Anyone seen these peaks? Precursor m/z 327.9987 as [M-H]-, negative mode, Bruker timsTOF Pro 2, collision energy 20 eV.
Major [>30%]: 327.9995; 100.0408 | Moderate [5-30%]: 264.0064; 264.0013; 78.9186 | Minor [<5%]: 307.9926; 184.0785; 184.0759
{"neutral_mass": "329.0063", "fragments": "264.0013 C12H11BrNO-, 184.0759 C12H10NO-, 100.0408 C4H6NO2-, 78.9186 Br-", "diagnostic_ions": "78.9186 = bromide", "formula": "C13H13BrFNO3", "groups": "carboxylic acid; amide; benzene ring; aryl fluoride; aryl bromide", "smiles": "c1c(Br)ccc(CCC(=O)NC2(C(=O)O)CC2)c1F"}
